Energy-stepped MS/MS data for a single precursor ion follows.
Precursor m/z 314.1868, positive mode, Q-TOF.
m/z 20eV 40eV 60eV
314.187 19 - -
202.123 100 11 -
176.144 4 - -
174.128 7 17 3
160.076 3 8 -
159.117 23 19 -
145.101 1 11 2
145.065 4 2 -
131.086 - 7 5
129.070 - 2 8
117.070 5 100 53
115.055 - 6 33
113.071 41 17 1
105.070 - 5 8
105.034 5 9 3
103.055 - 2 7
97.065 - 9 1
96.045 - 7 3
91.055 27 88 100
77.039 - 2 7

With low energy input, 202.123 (C13H16NO+) is the prominent product ion; with high energy input, 91.055 (C7H7+) is.
adduct	[M+H]+
fragments	202.123 C13H16NO+; 174.128 C12H16N+; 159.117 C12H15+; 145.101 C11H13+; 117.070 C9H9+; 115.055 C9H7+; 113.071 C5H9N2O+; 91.055 C7H7+
formula	C18H23N3O2
smiles	Cc1cc(CNC(=O)N2CC(C)(C)CC2c2ccccc2)no1
